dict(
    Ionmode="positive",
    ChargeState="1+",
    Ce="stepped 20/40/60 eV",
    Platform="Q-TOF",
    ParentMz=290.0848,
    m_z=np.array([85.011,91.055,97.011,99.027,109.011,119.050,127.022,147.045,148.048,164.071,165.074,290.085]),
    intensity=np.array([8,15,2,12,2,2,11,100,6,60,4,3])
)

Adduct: [M+H]+. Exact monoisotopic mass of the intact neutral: 289.0773. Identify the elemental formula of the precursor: C15H16NO3S+. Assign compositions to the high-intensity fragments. 164.071 C9H10NO2+, 147.045 C9H7O2+, 91.055 C7H7+. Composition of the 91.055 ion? C7H7+. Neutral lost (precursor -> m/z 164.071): C6H6OS. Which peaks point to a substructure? 91.055 = benzyl/tropylium. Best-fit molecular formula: C15H15NO3S. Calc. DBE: 9. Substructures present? amide, alcohol, benzene ring, thiophene. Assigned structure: O=C(NC(CO)c1ccsc1)c1cccc2c1OCC2.
